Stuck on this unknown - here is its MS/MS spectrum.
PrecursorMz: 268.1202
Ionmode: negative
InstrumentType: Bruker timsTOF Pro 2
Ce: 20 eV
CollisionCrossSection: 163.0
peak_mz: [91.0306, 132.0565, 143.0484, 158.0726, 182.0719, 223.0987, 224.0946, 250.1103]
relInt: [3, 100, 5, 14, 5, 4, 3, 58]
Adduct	[M-H]-
Formula	C14H15N5O
Smiles	c1ccn(C2C(O)CC2Nc2ccc(C#N)c(C)n2)n1
